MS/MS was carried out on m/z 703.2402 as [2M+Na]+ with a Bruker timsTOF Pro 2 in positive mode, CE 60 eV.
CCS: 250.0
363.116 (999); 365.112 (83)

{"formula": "C16H21FN2O3S"}
